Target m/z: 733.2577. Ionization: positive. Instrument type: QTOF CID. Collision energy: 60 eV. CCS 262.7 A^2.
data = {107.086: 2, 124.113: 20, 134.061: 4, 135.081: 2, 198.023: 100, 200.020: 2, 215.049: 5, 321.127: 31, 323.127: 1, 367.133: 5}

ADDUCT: [2M+H]+
FORMULA: C17H22N2O5S
PRECURSOR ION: C34H45N4O10S2+
FRAGMENTS: 198.023 C8H8NO3S+; 134.061 C8H8NO+; 124.113 C8H14N+
SMILES: c1cc(C(=O)N2C(C(=O)O)CC3CCCCC32)ccc1S(=O)(=O)NC
